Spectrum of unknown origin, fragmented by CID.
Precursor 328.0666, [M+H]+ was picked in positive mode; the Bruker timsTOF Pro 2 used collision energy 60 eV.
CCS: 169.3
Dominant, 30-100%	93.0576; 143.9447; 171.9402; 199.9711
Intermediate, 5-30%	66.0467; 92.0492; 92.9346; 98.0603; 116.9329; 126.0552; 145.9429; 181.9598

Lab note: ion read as [M+H]+, so M = 328.0666 - 1.0073 = 327.0593 Da.
The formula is C13H18BrN3O2 (+3.3 ppm, RDBE 6).
Peak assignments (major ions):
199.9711 C7H7BrNO+, loss of C6H12N2O
181.9598 C7H5BrN+, loss of C6H14N2O2
171.9402 C5H3BrNO+, loss of C8H16N2O
143.9447 C4H3BrN+, loss of C9H16N2O2
98.0603 C5H8NO+, loss of C8H11BrN2O
93.0576 C6H7N+, loss of C7H12BrN2O2
92.0492 C6H6N+, loss of C7H13BrN2O2
Pieces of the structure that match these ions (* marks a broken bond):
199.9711 *C(=O)c1cc(Br)cn1CC
171.9402 *C(=O)c1cc(Br)cn1*
143.9447 *c1cc(Br)cn1*
98.0603 *COC1CNCC1*
We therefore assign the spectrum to CCn1cc(Br)cc1C(=O)N1CCOC2CNCC21, a compound of formula C13H18BrN3O2.
